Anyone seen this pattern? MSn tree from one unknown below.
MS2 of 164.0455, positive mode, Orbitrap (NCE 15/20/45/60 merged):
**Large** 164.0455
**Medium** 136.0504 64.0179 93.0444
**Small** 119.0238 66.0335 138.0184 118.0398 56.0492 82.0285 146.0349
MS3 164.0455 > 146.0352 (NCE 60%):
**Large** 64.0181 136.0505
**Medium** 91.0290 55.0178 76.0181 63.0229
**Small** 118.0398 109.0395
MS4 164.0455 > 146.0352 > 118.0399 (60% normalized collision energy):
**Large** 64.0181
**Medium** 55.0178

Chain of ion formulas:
C7H6N3O2+ -(H2O)-> C7H4N3O+ -(CO)-> C6H4N3+
Adduct	[M+H]+
Formula	C7H5N3O2
Smiles	O=C(O)c1ccc2nncn2c1
Name	[1,2,4]triazolo[4,3-a]pyridine-6-carboxylic acid
